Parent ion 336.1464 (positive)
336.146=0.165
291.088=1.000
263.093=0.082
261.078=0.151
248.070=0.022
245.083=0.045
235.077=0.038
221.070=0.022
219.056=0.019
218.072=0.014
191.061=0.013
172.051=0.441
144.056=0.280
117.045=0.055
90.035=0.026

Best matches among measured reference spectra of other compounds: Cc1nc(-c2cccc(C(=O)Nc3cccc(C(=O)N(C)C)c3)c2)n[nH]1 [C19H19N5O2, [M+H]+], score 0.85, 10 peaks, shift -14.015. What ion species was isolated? [M+H]+. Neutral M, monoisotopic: 335.1382. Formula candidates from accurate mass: C11H23F2NO8 (-0.1 ppm), C18H17N5O2 (+2.7 ppm), C10H21F4N5OS (-3.5 ppm), C15H23F2NO3S (+7.3 ppm); 49 CHNOPSFCl formulas within 10 ppm. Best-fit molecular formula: C18H17N5O2. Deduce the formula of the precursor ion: C18H18N5O2+. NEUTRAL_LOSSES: C2H7N (dimethylamine or ethylamine) to 291.088. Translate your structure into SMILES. CN(C)C(=O)c1cccc(NC(=O)c2cccc(-c3ncn[nH]3)c2)c1. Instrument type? Bruker timsTOF Pro 2. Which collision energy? 20/40/60 eV combined. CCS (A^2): 177.4.
